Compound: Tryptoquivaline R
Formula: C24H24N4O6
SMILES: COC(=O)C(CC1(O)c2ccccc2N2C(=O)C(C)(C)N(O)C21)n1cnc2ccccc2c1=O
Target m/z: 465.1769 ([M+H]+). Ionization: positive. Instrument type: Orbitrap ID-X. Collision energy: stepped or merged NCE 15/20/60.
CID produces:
255.1132	999	C15H15N2O2+
397.1302	977	C23H17N4O3+
283.1083	324	C16H15N2O3+
195.0917	269	C13H11N2+
185.1074	261	C12H13N2+
196.0994	238	C13H12N2+
223.0867	180	C14H11N2O+
429.1565	179	C24H21N4O4+
341.1037	129	C20H13N4O2+
185.0711	124	C11H9N2O+
154.0650	111	C11H8N+
284.1162	108
301.1189	106	C16H17N2O4+
213.1025	97	C13H13N2O+
56.0493	95	C3H6N+
286.0978	90	C18H12N3O+
69.0333	90	C4H5O+
430.1642	76	C24H22N4O4+
168.0809	69	C12H10N+
147.0553	65	C8H7N2O+
